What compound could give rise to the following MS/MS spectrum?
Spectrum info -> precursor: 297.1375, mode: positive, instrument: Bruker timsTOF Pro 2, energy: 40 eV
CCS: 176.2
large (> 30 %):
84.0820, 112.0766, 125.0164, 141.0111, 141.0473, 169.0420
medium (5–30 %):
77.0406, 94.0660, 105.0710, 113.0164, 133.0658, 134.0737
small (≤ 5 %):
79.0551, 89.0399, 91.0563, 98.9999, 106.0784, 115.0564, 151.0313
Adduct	[M+H]+
Fragments	169.0420 C9H10ClO+; 141.0473 C8H10Cl+; 141.0111 C7H6ClO+; 133.0658 C9H9O+; 125.0164 C7H6Cl+; 112.0766 C6H10NO+; 105.0710 C8H9+; 84.0820 C5H10N+
Formula	C15H21ClN2O2
Smiles	CCOc1cc(Cl)ccc1CNC(=O)C1CCNCC1
